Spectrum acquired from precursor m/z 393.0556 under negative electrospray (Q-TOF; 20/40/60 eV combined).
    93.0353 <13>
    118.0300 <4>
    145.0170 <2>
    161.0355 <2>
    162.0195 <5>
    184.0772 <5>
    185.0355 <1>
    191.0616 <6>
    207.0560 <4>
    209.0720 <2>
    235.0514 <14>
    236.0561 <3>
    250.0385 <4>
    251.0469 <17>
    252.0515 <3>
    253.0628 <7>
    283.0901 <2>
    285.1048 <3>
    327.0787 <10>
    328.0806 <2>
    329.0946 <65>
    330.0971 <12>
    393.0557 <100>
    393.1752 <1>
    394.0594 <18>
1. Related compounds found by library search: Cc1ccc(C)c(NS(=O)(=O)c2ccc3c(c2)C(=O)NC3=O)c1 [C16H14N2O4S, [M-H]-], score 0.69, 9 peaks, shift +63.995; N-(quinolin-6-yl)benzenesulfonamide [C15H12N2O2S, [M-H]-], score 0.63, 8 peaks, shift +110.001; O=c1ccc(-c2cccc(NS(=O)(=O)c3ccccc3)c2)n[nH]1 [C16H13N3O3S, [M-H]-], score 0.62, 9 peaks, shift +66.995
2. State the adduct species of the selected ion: [M-H]-
3. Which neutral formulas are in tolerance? C20H14N2O5S (+1.4 ppm), C12H24ClO8PS (+2.7 ppm), C12H9F2N10O2P (+3.3 ppm), C10H18ClF6N2O3P (-4.8 ppm); 222 CHNOPSFCl formulas within 10 ppm
4. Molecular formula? C20H14N2O5S
5. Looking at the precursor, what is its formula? C20H13N2O5S-
6. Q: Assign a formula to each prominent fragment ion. 184.0772 C12H10NO-; 118.0300 C7H4NO-; 93.0353 C6H5O-
7. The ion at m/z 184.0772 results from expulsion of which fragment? C8H3NO4S
8. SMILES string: O=C1NC(=O)c2cc(S(=O)(=O)Nc3cccc(Oc4ccccc4)c3)ccc21
